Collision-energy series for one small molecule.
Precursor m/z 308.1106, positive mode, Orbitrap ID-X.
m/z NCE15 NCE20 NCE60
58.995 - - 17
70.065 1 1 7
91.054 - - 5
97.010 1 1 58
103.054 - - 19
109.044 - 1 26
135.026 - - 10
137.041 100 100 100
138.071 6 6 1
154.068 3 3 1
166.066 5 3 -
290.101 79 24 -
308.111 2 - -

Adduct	[M+H]+
Formula	C16H18FNO2S
Smiles	CC(O)(CNC(=O)Cc1ccc(F)cc1)Cc1ccsc1
